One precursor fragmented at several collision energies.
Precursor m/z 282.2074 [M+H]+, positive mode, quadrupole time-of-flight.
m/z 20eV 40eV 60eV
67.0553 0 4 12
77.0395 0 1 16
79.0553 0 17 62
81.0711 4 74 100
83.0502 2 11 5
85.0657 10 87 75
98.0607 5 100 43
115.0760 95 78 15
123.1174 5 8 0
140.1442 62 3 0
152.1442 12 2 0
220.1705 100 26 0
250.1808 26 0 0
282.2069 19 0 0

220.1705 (C14H22NO+) is most intense at low collision energy but is overtaken by 81.0711 (C6H9+) at high collision energy.
Anyone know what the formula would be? C16H27NO3. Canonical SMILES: COC1(C(=O)NC2CC2C2CCCCC2)CCOCC1.
